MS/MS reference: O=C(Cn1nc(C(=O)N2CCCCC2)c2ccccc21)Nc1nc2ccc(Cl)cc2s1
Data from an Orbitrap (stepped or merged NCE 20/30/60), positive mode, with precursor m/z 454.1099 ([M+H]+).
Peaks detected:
84.0808:3 104.0495:3 129.0448:67 131.0604:26 159.0554:7 184.9941:5 185.0348:100 196.9936:10 203.0453:19 210.9730:28 242.1291:18 270.1240:59 369.0213:35 387.0319:11 454.1105:30
